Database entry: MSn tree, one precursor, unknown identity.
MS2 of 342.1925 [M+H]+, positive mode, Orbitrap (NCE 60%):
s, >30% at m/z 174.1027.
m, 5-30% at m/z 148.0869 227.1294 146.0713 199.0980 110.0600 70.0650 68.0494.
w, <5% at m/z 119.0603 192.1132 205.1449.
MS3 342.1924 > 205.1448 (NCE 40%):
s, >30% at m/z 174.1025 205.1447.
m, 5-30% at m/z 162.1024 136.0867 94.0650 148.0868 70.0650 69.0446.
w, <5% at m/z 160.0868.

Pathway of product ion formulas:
C18H24N5O2+ -(C7H7NO2)-> C11H17N4+
FORMULA: C18H23N5O2
SMILES: Cc1noc(C)c1CC(=O)N(C)C1CN(c2cc3c(nn2)CCC3)C1
